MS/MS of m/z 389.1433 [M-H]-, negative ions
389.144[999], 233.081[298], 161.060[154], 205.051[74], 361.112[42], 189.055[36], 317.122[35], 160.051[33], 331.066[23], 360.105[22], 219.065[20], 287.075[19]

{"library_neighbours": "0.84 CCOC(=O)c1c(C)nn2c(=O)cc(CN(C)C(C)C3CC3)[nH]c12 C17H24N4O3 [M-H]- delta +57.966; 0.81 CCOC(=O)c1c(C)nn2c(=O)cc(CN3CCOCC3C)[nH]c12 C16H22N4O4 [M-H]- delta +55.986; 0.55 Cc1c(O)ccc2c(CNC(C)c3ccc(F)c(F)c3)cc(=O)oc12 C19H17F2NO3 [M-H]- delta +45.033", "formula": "C19H20F2N4O3", "precursor_ion": "C19H19F2N4O3-", "fragments": "361.112 C17H15F2N4O3-, 317.122 C16H15F2N4O-, 160.051 C8H6N3O-", "smiles": "CCOC(=O)c1c(C)nn2c(=O)cc(CN(CC)c3ccc(F)c(F)c3)[nH]c12", "instrument": "Bruker timsTOF Pro 2", "collision_energy": "stepped 20/40/60 eV", "ccs": "191.3"}
